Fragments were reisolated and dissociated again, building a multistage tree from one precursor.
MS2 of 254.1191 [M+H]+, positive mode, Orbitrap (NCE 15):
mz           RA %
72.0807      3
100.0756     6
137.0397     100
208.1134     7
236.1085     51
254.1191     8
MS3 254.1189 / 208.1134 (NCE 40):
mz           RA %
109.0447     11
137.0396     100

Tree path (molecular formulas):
C13H17FNO3+, minus CH2O2 gives C12H15FNO+
Based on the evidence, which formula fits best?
C13H16FNO3
Structure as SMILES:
Cc1cc(F)ccc1C(=O)NCC(C)(C)C(=O)O
